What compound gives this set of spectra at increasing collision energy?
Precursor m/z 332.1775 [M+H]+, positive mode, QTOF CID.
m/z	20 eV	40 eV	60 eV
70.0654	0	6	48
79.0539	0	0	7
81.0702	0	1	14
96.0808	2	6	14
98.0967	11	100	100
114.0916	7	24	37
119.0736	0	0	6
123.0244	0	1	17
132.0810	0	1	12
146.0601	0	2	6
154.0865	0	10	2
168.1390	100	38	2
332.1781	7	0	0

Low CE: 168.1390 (C10H18NO+) most intense. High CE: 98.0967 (C6H12N+) most intense.
Annotated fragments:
168.1390 C10H18NO+, 114.0916 C6H12NO+, 98.0967 C6H12N+, 96.0808 C6H10N+, 81.0702 C6H9+, 70.0654 C4H8N+
Molecular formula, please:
C18H22FN3O2
SMILES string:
n1nc(CN2CCC(OCC3CC3)CC2)oc1-c1ccc(F)cc1
